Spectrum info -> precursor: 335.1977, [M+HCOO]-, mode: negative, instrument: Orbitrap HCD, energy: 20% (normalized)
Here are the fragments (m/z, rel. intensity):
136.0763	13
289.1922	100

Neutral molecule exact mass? 290.1994. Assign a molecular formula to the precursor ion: C18H27N2O4-. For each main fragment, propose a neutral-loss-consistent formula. 289.1922 C17H25N2O2-, 136.0763 C8H10NO-. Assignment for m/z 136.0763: C8H10NO-. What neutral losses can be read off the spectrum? CH2O2 (formic acid from the adduct) to 289.1922. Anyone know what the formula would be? C17H26N2O2. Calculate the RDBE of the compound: 6. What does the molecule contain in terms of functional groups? amide; phenol; secondary amine; benzene ring; piperidine. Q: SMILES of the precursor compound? C(C)(CC(=O)Nc1cc(CC)ccc1O)C1CCCNC1. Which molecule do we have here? N-(5-ethyl-2-hydroxyphenyl)-3-(piperidin-3-yl)butanamide.
